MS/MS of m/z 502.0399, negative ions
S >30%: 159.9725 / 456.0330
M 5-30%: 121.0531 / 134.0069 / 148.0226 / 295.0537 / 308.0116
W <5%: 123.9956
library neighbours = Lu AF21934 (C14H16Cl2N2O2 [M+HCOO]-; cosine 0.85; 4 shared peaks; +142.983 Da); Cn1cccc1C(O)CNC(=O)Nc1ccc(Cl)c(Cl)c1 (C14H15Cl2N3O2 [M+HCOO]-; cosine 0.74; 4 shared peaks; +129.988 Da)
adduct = [M+HCOO]-
formula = C22H17Cl2N3O2S
neutral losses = CH2O2 (formic acid from the adduct) to 456.0330
smiles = Cc1cc(OCc2nc3ccccc3s2)ccc1NC(=O)Nc1ccc(Cl)c(Cl)c1
name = diflapolin
instrument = Orbitrap ID-X
collision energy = merged NCE 15/20/60
